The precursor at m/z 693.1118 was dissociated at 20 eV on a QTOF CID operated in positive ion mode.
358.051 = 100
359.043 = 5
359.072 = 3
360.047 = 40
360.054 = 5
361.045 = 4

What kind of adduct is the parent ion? [2M+Na]+
exact_mass_neutral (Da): 335.0608
What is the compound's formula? C14H14ClN5OS
Which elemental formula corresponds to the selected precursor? C28H28Cl2N10NaO2S2+
Identify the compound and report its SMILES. C(Cn1cccn1)Sc1nnc(-c2cc(Cl)ccc2OC)[nH]1
